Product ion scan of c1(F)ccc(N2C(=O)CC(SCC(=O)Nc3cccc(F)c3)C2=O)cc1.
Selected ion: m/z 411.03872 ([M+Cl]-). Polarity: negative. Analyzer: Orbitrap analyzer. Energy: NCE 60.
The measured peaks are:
s (above 30% of base peak): 41.99799 [CNO-]; 72.97470 [C2HOS-]; 110.04049 [C6H5FN-]; 184.02274 [C11H6NS-] | m (5-30%): 141.01718 | w (below 5%): 60.97474; 127.00167
